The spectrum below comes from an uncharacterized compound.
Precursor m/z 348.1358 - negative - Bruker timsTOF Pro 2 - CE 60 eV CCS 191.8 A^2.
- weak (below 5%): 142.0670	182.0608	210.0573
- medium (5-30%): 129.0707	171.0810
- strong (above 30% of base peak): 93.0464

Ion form [M-H]-; neutral M computed as 348.1358 + 1.0073 = 349.1431.
Accurate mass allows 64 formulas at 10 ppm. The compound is C20H19N3O3 (+1.2 ppm, 13 rings plus double bonds).
Fragments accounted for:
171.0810 C12H11O-, loss of C8H7N3O2
129.0707 C10H9-, loss of C10H9N3O3
93.0464 C5H5N2-, loss of C15H13NO3
Taken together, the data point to c1cccc(-c2oc(C)c(C)c2C(=O)NCC(=O)Nc2cccnc2)c1 (C20H19N3O3).
